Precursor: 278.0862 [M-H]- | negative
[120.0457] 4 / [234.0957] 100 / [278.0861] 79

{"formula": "C14H17NO3S", "fragments": "234.0957 C13H16NOS-; 120.0457 C7H6NO-", "groups": "carboxylic acid; amide; thioether; benzene ring", "smiles": "N(CC1(C)CCCS1)C(=O)c1cccc(C(=O)O)c1", "instrument": "Bruker timsTOF Pro 2", "collision_energy": "20/40/60 eV combined", "ccs": "173.0"}
